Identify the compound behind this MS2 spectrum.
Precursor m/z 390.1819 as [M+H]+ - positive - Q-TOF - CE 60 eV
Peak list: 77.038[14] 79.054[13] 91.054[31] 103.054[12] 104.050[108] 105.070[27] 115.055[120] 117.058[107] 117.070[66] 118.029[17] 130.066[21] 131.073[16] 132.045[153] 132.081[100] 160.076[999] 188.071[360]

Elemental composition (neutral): C23H23N3O3
Structure, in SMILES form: c1ccc2nc(C3CCCCN3C(=O)c3cccc(N4CCCC4=O)c3)oc2c1
